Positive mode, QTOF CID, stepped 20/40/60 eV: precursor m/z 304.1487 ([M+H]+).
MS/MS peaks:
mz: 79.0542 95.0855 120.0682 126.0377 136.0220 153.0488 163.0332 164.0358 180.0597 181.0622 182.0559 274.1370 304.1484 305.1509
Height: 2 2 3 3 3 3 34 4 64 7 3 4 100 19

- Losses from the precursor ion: CH2O (formaldehyde) to 274.1370
- what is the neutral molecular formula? C16H21N3OS
- Give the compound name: 5,6-dimethyl-N-{2-oxaspiro[3.5]nonan-7-yl}thieno[2,3-d]pyrimidin-4-amine
- Suggested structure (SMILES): Cc1sc2ncnc(NC3CCC4(CC3)COC4)c2c1C
